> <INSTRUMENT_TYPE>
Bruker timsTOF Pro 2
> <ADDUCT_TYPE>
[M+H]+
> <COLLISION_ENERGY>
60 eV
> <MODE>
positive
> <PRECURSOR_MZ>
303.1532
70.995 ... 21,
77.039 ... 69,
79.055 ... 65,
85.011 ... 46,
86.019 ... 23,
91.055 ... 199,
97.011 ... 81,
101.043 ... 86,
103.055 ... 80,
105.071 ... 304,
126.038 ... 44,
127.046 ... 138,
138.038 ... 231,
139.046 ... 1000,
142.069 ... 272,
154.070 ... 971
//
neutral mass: 302.1453
precursor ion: C17H23N2OS+
fragments: 154.070 C8H12NS+; 142.069 C7H12NS+; 139.046 C7H9NS+; 138.038 C7H8NS+; 127.046 C6H9NS+; 105.071 C8H9+; 97.011 C5H5S+; 91.055 C7H7+
diagnostic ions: 91.055 = benzyl/tropylium; 77.039 = phenyl
formula: C17H22N2OS
rdbe: 8
groups: amide; benzene ring; thiazole
smiles: CCc1nc(CCNC(=O)CCc2ccccc2)sc1C
